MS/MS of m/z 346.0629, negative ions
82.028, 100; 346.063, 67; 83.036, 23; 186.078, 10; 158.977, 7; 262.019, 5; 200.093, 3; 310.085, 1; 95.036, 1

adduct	[M-H]-
formula	C16H15Cl2N5
fragments	186.078 C9H8N5-; 83.036 C2H3N4-; 82.028 C2H2N4-
smiles	Clc1cccc(Cl)c1CNc1ccc(CNc2ncn[nH]2)cc1
name	N-{4-[(2,6-dichlorobenzyl)amino]benzyl}-1H-1,2,4-triazol-5-amine
instrument	Orbitrap ID-X
collision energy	stepped or merged NCE 20/30/60
